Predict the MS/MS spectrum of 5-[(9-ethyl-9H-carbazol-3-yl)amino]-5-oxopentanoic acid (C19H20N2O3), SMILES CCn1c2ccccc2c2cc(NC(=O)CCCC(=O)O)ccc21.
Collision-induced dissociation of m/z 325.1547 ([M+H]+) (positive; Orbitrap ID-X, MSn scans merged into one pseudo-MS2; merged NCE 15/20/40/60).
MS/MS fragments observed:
154.0650: 9 | 179.0729: 12 | 181.0759: 19 | 182.0838: 60 | 209.1072: 40 | 210.1150: 8 | 211.1229: 72 | 223.1229: 31 | 261.1385: 12 | 279.1492: 39 | 307.1442: 100 | 325.1539: 25
